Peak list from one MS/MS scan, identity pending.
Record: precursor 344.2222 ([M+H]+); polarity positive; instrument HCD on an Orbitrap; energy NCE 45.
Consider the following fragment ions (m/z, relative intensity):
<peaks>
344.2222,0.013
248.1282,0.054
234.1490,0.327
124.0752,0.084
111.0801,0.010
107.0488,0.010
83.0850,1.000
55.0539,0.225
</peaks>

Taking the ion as [M+H]+, the neutral mass is 344.2222 - 1.0073 = 343.2149 Da.
Only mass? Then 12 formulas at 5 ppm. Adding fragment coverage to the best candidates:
C21H29NO3 +0.5 ppm, 100%
C14H29N7OS -1.5 ppm, 100%
C11H27F2N7O3 +1.7 ppm, 94%
C16H30ClN5O +3.0 ppm, 100%
C15H30N5O2P +3.5 ppm, 100%
Tie-break: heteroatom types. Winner C21H29NO3 (+0.5 ppm, RDBE 8); runner-up C14H29N7OS needs more element kinds.
Consistent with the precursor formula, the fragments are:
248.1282 C14H18NO3+, loss of C7H12
234.1490 C14H20NO2+, loss of C7H10O
124.0752 C7H10NO+, loss of C14H20O2
83.0850 C6H11+, loss of C15H19NO3
55.0539 C4H7+, loss of C17H23NO3
Substructures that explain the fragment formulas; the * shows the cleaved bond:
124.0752 *NC(=O)C1CCCCC1
Taken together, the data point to 4-[(cyclohexylcarbonyl)amino]-3-methylphenyl cyclohexanecarboxylate (C21H29NO3; Cc1cc(OC(=O)C2CCCCC2)ccc1NC(=O)C1CCCCC1).
